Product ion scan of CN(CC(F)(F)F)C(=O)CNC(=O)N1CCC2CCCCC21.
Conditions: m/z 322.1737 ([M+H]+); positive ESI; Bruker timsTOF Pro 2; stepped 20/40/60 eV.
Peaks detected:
strong (>30%): 152.1076 209.1290
medium (5-30%): 67.0543 81.0699 109.1015 322.1741
weak (<5%): 79.0541 95.0860 107.0859 124.1124 181.1337
CCS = 173.6
